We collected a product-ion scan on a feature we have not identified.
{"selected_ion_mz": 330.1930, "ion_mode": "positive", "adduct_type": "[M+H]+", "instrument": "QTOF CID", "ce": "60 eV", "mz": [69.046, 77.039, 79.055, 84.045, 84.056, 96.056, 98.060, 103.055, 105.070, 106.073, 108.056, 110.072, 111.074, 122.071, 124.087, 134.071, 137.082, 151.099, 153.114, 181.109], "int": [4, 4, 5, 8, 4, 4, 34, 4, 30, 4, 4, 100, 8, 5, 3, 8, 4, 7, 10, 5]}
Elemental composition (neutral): C17H23N5O2
Identify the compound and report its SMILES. Cc1n[nH]c(C2CN(CC(=O)NCCc3ccccc3)CCO2)n1
